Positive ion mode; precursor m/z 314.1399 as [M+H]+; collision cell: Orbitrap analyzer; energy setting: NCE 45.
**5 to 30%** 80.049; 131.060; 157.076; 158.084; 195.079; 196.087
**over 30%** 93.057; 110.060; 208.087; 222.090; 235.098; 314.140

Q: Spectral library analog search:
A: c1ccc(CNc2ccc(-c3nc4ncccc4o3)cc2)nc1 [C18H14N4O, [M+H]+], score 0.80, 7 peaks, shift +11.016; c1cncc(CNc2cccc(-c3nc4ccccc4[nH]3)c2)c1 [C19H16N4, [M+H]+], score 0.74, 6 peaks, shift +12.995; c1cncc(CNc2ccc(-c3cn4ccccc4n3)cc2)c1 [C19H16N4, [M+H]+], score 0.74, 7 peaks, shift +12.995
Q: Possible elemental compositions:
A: C19H15N5 (-0.4 ppm), C8H20FN7O3S (-2.0 ppm), C16H21F2NOS (+4.6 ppm); 18 CHNOPSFCl formulas within 5 ppm
Q: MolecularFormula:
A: C19H15N5
Q: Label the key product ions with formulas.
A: 235.098 C14H11N4+; 222.090 C13H10N4+; 208.087 C13H10N3+; 196.087 C12H10N3+; 195.079 C12H9N3+; 93.057 C6H7N+; 80.049 C5H6N+
Q: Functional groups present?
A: nitrile; benzene ring; pyridine; imidazole
Q: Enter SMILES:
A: Cc1cc(NCc2ccccn2)n2c(nc3ccccc32)c1C#N
